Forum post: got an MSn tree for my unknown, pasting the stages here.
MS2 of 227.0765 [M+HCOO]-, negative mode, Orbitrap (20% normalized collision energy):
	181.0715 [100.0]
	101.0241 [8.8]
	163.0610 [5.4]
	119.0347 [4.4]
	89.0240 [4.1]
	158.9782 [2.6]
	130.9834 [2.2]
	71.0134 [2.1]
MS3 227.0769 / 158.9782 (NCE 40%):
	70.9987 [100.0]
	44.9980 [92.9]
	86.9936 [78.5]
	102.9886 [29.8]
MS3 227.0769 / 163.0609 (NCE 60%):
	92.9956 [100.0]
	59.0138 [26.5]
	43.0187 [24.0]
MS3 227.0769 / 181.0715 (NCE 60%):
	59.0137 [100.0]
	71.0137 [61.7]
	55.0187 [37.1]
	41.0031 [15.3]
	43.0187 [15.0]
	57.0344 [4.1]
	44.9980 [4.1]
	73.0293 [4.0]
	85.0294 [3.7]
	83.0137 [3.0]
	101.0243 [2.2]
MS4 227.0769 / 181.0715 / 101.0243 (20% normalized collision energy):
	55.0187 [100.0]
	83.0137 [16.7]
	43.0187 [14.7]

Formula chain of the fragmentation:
C7H15O8-, minus CH4O3 gives C6H11O5-
C7H15O8-, minus CH2O2 gives C6H13O6-, minus C2H8O3 gives C4H5O3-
Formula	C6H14O6
Smiles	OCC(O)C(O)C(O)C(O)CO
